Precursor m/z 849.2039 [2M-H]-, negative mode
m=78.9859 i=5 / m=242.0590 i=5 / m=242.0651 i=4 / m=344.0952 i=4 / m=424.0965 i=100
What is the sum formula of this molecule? C21H19N3O5S. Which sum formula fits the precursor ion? C42H37N6O10S2-. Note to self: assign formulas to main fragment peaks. 78.9859 CH3O2S-. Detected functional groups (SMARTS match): amide, sulfone, benzene ring, furan, pyrimidine. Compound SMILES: CS(=O)(=O)CC(NC(=O)Cn1cnc2c(oc3ccccc32)c1=O)c1ccccc1. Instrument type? Bruker timsTOF Pro 2. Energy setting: 40 eV. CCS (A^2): 280.2.
